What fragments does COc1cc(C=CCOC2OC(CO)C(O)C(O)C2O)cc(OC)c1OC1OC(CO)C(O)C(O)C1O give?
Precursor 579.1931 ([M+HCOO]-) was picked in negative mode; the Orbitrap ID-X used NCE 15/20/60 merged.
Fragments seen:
strong (>30%): 179.0556 [C6H11O6-]
medium (5-30%): 59.0135 [C2H3O2-] 71.0135 [C3H3O2-] 89.0241 [C3H5O3-] 119.0347 [C4H7O4-] 143.0347 [C6H7O4-] 161.0452 [C6H9O5-]
weak (<5%): 113.0241 [C5H5O3-]
